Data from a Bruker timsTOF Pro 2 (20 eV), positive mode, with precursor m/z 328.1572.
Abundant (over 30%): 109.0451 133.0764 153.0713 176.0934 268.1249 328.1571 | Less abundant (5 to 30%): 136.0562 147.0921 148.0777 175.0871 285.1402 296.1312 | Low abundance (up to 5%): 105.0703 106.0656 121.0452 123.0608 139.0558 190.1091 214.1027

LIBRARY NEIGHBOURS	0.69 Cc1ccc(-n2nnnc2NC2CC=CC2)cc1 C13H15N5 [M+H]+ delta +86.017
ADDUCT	[M+H]+
NEUTRAL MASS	327.1495
CANDIDATE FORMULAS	C19H22ClN3 (-0.9 ppm), C17H18FN5O (+1.2 ppm), C14H19F2N5O2 (-2.3 ppm), C13H26FNO5S (-5.0 ppm), C14H28ClFNO2P (-9.5 ppm); 36 CHNOPSFCl formulas within 10 ppm
FORMULA	C17H18FN5O
GROUPS	methoxy, benzene ring, aryl fluoride
SMILES	COC(CNc1nnnn1-c1ccc(C)cc1)c1ccc(F)cc1
